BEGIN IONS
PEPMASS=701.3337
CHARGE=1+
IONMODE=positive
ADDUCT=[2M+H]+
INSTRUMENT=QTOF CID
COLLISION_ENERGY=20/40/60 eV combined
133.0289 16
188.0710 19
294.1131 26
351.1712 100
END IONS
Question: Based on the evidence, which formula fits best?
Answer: C21H22N2O3
Question: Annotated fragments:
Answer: 351.1712 C21H23N2O3+, 294.1131 C18H16NO3+, 188.0710 C11H10NO2+
Question: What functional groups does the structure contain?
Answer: amide; methoxy; benzene ring
Question: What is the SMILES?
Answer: c12cccc(OC)c1CN(C(=O)c1cccc(C(=O)NC3CC3)c1)CC2
Question: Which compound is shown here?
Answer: N-cyclopropyl-3-(8-methoxy-1,2,3,4-tetrahydroisoquinoline-2-carbonyl)benzamide
